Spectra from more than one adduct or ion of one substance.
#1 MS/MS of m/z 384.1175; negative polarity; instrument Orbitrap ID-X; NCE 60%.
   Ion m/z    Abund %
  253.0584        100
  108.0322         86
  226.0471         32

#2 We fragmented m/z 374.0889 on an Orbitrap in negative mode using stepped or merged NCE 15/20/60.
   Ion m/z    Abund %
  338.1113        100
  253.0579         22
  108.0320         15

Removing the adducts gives 339.1193 from 384.1175 as [M+HCOO]-; 339.1195 from 374.0889 as [M+Cl]-.
formula	C16H16F3N3O2
fragments	from the [M+Cl]- precursor, 338.1113 C16H15F3N3O2-
smiles	O(c1ccc(C(F)(F)F)cc1)c1ccc(NC(=O)CC(C)N)cn1
